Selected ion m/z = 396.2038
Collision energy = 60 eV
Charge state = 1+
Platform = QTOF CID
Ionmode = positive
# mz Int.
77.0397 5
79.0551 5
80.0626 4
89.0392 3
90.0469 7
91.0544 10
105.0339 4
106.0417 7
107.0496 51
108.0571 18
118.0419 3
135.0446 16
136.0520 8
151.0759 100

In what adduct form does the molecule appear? [M+H]+. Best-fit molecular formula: C21H25N5O3. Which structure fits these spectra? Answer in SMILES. COc1ccc(Cn2ncc(C)c2NC(=O)c2cc(N(C)C)ccn2)cc1OC.
